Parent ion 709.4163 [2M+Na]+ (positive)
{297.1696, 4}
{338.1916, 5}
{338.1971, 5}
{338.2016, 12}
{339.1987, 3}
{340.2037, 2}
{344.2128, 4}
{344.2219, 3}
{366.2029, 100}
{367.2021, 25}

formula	C17H25N7O
smiles	Cc1ccc(NC(=O)C(C)N2CCN(C)CC2)cc1-n1nnnc1C
instrument	Bruker timsTOF Pro 2
collision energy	40 eV
ccs	277.1
